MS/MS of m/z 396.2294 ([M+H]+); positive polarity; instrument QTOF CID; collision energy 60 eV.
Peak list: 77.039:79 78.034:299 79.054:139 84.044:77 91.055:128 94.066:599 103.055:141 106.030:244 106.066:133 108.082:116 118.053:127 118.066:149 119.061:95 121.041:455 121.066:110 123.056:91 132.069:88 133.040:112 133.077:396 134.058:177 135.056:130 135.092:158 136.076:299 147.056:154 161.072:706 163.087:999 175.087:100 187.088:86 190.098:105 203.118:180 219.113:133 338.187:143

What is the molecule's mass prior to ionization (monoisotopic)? 395.2209. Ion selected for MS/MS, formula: C23H30N3O3+. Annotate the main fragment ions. 163.087 C9H11N2O+; 161.072 C9H9N2O+; 136.076 C8H10NO+; 133.077 C8H9N2+; 121.041 C6H5N2O+; 106.030 C6H4NO+; 94.066 C6H8N+; 78.034 C5H4N+. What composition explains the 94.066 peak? C6H8N+. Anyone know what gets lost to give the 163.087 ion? C14H19NO2. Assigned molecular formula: C23H29N3O3. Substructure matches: amide, benzene ring, pyridine, morpholine. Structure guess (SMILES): CC1CN(c2ccc(C(=O)N3CC(C)OC(c4ccccc4)C3)cn2)CC(C)O1.
